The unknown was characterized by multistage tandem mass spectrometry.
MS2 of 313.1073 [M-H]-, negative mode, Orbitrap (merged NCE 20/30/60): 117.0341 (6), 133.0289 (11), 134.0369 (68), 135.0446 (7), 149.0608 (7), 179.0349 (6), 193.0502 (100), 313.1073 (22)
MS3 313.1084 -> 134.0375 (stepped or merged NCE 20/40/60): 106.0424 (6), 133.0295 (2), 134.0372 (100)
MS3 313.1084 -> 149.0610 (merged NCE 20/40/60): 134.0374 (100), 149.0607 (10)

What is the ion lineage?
C18H17O5- -(C10H11O3)-> C8H6O2-
C18H17O5- -(C9H8O3)-> C9H9O2-
Question: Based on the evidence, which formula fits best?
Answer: C18H18O5
Question: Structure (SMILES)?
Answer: COc1cc(C=CC(=O)OCCc2ccc(O)cc2)ccc1O
Question: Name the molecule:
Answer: p-Hydroxyphenethyl trans-ferulate
